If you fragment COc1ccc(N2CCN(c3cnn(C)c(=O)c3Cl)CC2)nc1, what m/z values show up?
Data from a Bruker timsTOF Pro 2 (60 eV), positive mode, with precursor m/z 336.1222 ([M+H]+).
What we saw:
80.0499/30
93.0217/25
93.0452/19
106.0531/41
107.0605/23
108.0451/100
108.0690/71
119.0613/24
133.0770/20
134.0846/92
136.0641/87
142.0061/22
149.0718/36
151.0873/43
162.0800/59
186.0428/24
CCS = 181.1
